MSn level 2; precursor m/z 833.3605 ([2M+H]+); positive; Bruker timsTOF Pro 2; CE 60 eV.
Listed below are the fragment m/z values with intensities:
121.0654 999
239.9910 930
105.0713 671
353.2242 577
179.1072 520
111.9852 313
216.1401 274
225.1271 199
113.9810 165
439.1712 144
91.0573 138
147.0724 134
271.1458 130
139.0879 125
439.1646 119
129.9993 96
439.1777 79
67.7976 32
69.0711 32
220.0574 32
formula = C22H28N2O4S
fragments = 139.0879 C7H11N2O+; 121.0654 C8H9O+; 105.0713 C8H9+
diagnostic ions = 121.0654 = methoxybenzyl
smiles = COc1ccc(CNC(=O)C2CCN(S(=O)(=O)Cc3ccccc3C)CC2)cc1
